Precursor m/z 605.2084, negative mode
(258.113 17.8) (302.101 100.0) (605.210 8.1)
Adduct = [2M-H]-
Formula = C14H16F3NO3
Instrument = Bruker timsTOF Pro 2
Collision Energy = 20 eV
Ccs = 225.5
